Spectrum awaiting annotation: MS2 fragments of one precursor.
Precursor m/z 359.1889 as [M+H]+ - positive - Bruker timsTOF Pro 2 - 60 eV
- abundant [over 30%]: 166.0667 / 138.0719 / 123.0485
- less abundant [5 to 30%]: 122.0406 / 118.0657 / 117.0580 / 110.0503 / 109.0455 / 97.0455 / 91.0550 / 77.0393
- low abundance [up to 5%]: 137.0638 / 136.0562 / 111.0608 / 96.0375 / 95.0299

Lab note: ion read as [M+H]+, so M = 359.1889 - 1.0073 = 358.1816 Da.
formula_candidates=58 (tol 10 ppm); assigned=C19H23FN4O2; error=+3.1 ppm; rdbe=10
Here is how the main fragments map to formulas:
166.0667 C9H9FNO+, loss of C10H15N3O
138.0719 C8H9FN+, loss of C11H15N3O2
123.0485 C7H6FN+, loss of C12H18N3O2
122.0406 C7H5FN+, loss of C12H19N3O2
118.0657 C8H8N+, loss of C11H16FN3O2
109.0455 C7H6F+, loss of C12H18N4O2; fluorobenzyl
97.0455 C6H6F+, loss of C13H18N4O2
Each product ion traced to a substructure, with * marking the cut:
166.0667 *C(=O)c1ccc(N(C)C)c(F)c1
138.0719 *c1ccc(N(C)C)c(F)c1
118.0657 *c1ccc(N(C)C)c(*)c1
97.0455 *c1ccc(*)c(F)c1
Conclusion: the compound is CN(C)c1ccc(C(=O)NCc2cccc(N3CCOCC3)n2)cc1F, formula C19H23FN4O2.
